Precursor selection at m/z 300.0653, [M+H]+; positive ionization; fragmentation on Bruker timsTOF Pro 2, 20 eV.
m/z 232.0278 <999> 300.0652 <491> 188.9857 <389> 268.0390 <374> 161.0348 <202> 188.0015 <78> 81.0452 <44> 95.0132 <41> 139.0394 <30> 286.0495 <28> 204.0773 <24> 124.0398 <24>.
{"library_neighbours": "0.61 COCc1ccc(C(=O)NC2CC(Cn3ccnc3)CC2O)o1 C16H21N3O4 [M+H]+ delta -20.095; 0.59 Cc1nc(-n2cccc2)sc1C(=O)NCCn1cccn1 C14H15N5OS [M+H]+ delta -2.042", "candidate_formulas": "C7H9F4N7S (+1.3 ppm), C11H13N3O5S (+1.4 ppm), C10H16F2NO3PS (+7.9 ppm); 55 CHNOPSFCl formulas within 10 ppm", "formula": "C11H13N3O5S", "neutral_losses": "CH4O (methanol) to 268.0390", "smiles": "COC(=O)c1ccc(S(=O)(=O)N(C)Cc2cn[nH]c2)o1", "name": "methyl 5-{methyl[(1H-pyrazol-4-yl)methyl]sulfamoyl}furan-2-carboxylate"}
